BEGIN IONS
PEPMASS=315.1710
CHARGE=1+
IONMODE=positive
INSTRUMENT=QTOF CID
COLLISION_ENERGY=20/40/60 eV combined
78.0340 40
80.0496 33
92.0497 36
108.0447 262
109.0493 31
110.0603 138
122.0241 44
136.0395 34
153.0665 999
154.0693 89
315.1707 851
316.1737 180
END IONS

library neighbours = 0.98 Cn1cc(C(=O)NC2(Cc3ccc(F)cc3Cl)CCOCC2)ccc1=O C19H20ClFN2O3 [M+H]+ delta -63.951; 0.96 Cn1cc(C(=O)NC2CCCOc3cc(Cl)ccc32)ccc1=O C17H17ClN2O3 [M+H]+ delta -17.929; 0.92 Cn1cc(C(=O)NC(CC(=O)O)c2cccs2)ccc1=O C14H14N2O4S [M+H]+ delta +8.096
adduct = [M+H]+
formula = C18H22N2O3
smiles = COc1ccccc1CC(C)(C)NC(=O)c1ccc(=O)n(C)c1
